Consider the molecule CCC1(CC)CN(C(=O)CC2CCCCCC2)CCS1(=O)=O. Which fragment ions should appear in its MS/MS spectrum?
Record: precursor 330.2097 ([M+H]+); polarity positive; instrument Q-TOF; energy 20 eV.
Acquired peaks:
MINOR (up to 5%) at m/z 194.1009.
INTERMEDIATE (5 to 30%) at m/z 69.0701.
DOMINANT (over 30%) at m/z 111.1177	139.1124	192.1061	330.2106.
